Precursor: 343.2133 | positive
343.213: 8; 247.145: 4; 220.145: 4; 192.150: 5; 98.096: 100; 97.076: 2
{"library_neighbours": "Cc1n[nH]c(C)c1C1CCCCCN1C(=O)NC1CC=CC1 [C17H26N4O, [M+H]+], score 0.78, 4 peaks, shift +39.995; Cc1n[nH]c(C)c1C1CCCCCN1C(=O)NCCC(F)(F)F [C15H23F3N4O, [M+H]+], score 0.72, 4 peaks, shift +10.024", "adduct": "[M+H]+", "candidate_formulas": "C11H28ClFN8O (+0.5 ppm), C19H26N4O2 (+1.3 ppm), C9H27FN10OS (-4.0 ppm); 16 CHNOPSFCl formulas within 5 ppm", "formula": "C19H26N4O2", "fragments": "220.145 C12H18N3O+; 192.150 C11H18N3+; 98.096 C6H12N+", "smiles": "c1cccc(NC(=O)N2CCC(Cn3ccnc3CC)CC2)c1OC", "instrument": "Orbitrap ID-X", "collision_energy": "NCE 30"}
